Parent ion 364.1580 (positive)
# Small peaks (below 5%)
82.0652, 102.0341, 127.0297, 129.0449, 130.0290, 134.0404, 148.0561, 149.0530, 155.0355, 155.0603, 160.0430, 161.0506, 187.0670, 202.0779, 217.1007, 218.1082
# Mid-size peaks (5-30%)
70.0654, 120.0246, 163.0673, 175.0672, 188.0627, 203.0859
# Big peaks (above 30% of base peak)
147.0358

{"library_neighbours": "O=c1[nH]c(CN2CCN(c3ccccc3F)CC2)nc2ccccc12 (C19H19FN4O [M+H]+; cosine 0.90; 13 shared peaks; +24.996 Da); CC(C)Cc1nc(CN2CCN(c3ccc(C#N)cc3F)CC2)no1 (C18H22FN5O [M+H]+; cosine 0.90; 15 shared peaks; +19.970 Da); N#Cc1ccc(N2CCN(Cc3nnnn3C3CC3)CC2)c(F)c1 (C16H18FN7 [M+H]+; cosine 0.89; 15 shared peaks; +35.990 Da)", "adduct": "[M+H]+", "formula": "C20H18FN5O", "precursor_ion": "C20H19FN5O+", "fragments": "188.0627 C10H7FN3+, 175.0672 C10H8FN2+, 163.0673 C9H8FN2+, 147.0358 C8H4FN2+, 70.0654 C4H8N+", "groups": "tertiary amine; aniline nitrogen; nitrile; benzene ring; piperazine; pyrimidine; aryl fluoride", "smiles": "N#Cc1ccc(N2CCN(Cc3nc4ccccc4c(=O)[nH]3)CC2)c(F)c1", "instrument": "Bruker timsTOF Pro 2", "collision_energy": "60 eV", "ccs": "192.8"}
